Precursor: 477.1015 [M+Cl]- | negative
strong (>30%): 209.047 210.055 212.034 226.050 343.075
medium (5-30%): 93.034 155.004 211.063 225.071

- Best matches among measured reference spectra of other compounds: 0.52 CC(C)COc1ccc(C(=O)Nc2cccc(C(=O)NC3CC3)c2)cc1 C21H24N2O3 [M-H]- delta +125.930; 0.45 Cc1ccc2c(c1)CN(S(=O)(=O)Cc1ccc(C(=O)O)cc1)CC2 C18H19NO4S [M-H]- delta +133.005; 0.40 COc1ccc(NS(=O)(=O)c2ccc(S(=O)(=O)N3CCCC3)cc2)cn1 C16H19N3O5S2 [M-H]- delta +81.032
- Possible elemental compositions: C18H23FN4O6S (-0.3 ppm), C21H22N4O5S (+2.3 ppm), C26H25ClF2S (-2.8 ppm), C16H30Cl2F2O7 (-3.5 ppm), C23H29Cl2FOS (+4.7 ppm); 138 CHNOPSFCl formulas within 5 ppm
- From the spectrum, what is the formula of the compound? C21H22N4O5S
- Enter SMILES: Cc1nc(COc2ccc(C(=O)Nc3ccc(S(=O)(=O)N(C)C4CC4)cc3)cc2)no1
- Instrument: Orbitrap ID-X
- Which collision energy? NCE 60%
